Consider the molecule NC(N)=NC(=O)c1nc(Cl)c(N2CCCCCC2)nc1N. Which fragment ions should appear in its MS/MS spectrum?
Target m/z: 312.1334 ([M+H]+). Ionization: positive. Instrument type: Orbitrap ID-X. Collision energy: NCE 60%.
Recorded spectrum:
271.0958 108
253.0851 27 C11H14ClN4O+
183.0684 511
155.0370 22
148.0995 21
147.0917 55
129.0213 999
115.0057 23
79.0541 22 C6H7+
55.0542 45 C4H7+
